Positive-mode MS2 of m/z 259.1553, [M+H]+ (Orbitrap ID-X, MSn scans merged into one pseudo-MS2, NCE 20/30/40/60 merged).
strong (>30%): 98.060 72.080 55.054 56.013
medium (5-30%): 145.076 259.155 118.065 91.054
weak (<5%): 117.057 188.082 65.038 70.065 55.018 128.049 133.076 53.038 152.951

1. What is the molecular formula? C14H18N4O
2. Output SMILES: O=C(NCCc1ccc2cn[nH]c2c1)N1CCCC1
